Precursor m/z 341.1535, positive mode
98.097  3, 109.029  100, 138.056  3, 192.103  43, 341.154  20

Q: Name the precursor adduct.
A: [M+H]+
Q: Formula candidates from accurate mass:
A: C16H24N2O4S (+1.6 ppm), C14H26F2N2OS2 (+2.2 ppm), C12H24N2O9 (-5.8 ppm), C16H21FN2O5 (+8.2 ppm), C13H20N6O5 (-9.7 ppm); 58 CHNOPSFCl formulas within 10 ppm
Q: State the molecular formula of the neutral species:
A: C16H24N2O4S
Q: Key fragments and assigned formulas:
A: 192.103 C11H14NO2+; 138.056 C7H8NO2+; 109.029 C6H5O2+
Q: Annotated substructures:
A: amide, sulfonamide, piperidine, furan
Q: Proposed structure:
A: Cc1ccc(C(=O)N2CCC(S(=O)(=O)N3CCCCC3)CC2)o1
Q: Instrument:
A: Bruker timsTOF Pro 2
Q: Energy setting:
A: stepped 20/40/60 eV
Q: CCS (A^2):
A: 178.8
